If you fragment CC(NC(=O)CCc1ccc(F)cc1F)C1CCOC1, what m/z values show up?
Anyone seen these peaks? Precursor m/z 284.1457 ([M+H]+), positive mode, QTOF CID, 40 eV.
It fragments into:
S above 30% of base peak	127.036 141.051
M 5-30%	81.070 99.081 101.039 121.045
W below 5%	79.055 116.108
